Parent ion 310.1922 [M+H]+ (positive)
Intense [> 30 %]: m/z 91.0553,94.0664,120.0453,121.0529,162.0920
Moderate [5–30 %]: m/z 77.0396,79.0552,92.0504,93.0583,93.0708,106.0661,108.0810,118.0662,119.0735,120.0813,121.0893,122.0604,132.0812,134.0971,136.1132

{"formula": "C19H23N3O", "fragments": "162.0920 C10H12NO+; 121.0529 C7H7NO+; 120.0453 C7H6NO+; 94.0664 C6H8N+; 91.0553 C7H7+", "groups": "amide; secondary amine; benzene ring", "smiles": "Cc1cc(C(=O)Nc2ccc3c(c2)CNCC3)c(C)n1C1CC1", "instrument": "Bruker timsTOF Pro 2", "collision_energy": "60 eV", "ccs": "185.0"}
